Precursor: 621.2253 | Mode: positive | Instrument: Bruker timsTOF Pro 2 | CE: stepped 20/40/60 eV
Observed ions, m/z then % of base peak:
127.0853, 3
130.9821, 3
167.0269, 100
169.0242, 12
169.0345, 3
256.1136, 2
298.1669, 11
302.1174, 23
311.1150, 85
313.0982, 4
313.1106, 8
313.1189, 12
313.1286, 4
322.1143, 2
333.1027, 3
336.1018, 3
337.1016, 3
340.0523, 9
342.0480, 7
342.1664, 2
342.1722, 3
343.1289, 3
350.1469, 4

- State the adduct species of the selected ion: [2M+H]+
- From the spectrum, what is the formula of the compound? C15H19ClN2O3
- Groups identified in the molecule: amide, alcohol, benzene ring, piperidine, aryl chloride
- Which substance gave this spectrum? 1-(4-chloro-2,5-dimethylbenzoyl)-3-hydroxypiperidine-3-carboxamide
- SMILES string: C1(O)(C(N)=O)CCCN(C(=O)c2cc(C)c(Cl)cc2C)C1
